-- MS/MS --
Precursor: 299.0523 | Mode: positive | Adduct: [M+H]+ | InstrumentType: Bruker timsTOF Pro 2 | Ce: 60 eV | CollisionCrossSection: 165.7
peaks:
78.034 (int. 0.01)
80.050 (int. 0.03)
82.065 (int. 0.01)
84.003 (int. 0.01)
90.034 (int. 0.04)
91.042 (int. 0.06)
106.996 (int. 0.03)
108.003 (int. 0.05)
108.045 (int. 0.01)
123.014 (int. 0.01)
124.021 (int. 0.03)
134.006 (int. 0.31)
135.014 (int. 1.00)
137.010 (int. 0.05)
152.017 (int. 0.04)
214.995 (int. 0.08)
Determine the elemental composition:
C12H14N2O3S2
Elucidated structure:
O=S(=O)(NC1CCCC1O)c1cnc2ccsc2c1
Proposed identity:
rac-N-[(1R,2R)-2-hydroxycyclopentyl]thieno[3,2-b]pyridine-6-sulfonamide
